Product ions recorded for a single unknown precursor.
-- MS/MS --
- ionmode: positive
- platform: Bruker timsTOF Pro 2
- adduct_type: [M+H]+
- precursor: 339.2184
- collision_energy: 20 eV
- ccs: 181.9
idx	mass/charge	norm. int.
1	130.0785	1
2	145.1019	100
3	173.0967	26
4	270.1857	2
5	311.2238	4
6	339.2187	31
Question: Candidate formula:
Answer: C20H26N4O
Question: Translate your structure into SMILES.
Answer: N1(C(=O)C2(c3cc(C)cc(C)c3)CC2)CCC(Cn2cncn2)CC1
Question: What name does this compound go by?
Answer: 1-[1-(3,5-dimethylphenyl)cyclopropanecarbonyl]-4-[(1H-1,2,4-triazol-1-yl)methyl]piperidine
